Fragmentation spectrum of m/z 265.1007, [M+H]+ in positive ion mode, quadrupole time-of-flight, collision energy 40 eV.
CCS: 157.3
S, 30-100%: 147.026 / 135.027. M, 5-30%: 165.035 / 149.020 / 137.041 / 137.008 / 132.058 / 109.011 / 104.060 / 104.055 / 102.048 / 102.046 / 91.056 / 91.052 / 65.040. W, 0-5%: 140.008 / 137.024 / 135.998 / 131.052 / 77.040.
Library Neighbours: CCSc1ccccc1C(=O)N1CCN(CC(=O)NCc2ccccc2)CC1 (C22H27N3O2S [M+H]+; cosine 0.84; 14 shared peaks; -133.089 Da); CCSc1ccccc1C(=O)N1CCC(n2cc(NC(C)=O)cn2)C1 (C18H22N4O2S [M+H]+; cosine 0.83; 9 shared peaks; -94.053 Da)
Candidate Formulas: C13H16N2O2S (+0.7 ppm), C21H12 (-1.8 ppm), C10H14F2N2O4 (+4.8 ppm), C12H21ClO2S (-6.3 ppm), C5H15ClF2N6O2 (+8.0 ppm); 25 CHNOPSFCl formulas within 10 ppm
Formula: C13H16N2O2S
Groups: amide, lactam, thioether, benzene ring, piperazine
Smiles: CCSc1ccccc1C(=O)N1CCNC(=O)C1
